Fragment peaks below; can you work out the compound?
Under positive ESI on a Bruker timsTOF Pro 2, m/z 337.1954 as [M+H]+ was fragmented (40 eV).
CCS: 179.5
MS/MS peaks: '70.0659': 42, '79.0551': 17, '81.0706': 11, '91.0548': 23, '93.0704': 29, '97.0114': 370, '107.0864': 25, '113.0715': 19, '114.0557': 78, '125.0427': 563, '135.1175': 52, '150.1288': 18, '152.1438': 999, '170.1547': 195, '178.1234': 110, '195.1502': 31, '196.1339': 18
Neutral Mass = 336.1871
Fragments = 195.1502 C11H19N2O+, 178.1234 C11H16NO+, 170.1547 C10H20NO+, 152.1438 C10H18N+, 135.1175 C10H15+, 125.0427 C7H9S+, 97.0114 C5H5S+, 70.0659 C4H8N+
Formula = C18H28N2O2S
Groups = alcohol, urea, pyrrolidine, thiophene
Smiles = c1ccc(C(CC)NC(=O)N2CCCC2C2CCCCC2O)s1
